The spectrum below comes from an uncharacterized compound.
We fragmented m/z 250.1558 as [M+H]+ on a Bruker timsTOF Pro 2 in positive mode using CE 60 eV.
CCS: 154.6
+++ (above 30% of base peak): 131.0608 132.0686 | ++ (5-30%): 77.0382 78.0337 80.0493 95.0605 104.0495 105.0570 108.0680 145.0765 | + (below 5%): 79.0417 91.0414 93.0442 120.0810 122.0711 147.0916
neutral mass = 249.1477
precursor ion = C13H20N3O2+
fragments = 145.0765 C9H9N2+, 132.0686 C8H8N2+, 131.0608 C8H7N2+
formula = C13H19N3O2
rdbe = 6
groups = amide; methoxy; pyrimidine
smiles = COCCC(=O)NC(c1nccc(C)n1)C1CC1
